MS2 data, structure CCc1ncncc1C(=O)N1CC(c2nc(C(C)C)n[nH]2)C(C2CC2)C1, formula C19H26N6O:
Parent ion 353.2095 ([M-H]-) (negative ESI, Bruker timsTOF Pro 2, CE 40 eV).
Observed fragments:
107.062: 3 "C6H7N2-"
123.081: 6 "C8H11O-"
149.095: 3
174.104: 22 "C10H12N3-"
175.112: 7
176.120: 12 "C10H14N3-"
188.121: 9 "C11H14N3-"
190.135: 100 "C11H16N3-"
202.136: 5 "C12H16N3-"
217.147: 5 "C12H17N4-"
219.162: 47 "C12H19N4-"
353.209: 52 "C19H25N6O-"
CCS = 200.9
